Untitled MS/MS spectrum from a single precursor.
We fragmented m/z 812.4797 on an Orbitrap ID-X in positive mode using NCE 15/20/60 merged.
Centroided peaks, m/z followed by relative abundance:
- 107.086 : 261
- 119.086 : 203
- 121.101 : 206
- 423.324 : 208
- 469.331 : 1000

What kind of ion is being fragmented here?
[M+NH4]+
Determine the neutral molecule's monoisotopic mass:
794.4453
Can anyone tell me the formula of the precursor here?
C42H70NO14+
Annotate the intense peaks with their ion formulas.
469.331 C30H45O4+, 423.324 C29H43O2+, 121.101 C9H13+, 119.086 C9H11+, 107.086 C8H11+
Assignment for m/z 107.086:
C8H11+
What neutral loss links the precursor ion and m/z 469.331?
C12H25NO10
Neutral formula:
C42H66O14
RDBE:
10
What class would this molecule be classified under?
Lipids and lipid-like molecules > Prenol lipids > Terpene glycosides
Substructures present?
carboxylic acid; ester; alcohol; glycoside
Structure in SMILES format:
CC1OC(OC2CCC3(C)C(CCC4(C)C3CC=C3C5CC(C)(C)CCC5(C(=O)OC5OC(CO)C(O)C(O)C5O)CCC34C(=O)O)C2(C)C)C(O)C(O)C1O
Dominant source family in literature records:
Rubiaceae
